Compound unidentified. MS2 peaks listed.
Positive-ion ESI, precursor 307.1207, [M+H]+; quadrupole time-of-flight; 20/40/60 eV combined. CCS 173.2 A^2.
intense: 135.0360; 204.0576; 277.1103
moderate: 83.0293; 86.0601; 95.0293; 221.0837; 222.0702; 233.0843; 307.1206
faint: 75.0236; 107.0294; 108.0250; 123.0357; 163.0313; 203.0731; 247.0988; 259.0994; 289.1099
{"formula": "C14H15FN4O3", "smiles": "Cc1nc(C(=O)NCC2COCO2)nn1-c1ccc(F)cc1", "name": "N-[(1,3-dioxolan-4-yl)methyl]-1-(4-fluorophenyl)-5-methyl-1H-1,2,4-triazole-3-carboxamide"}
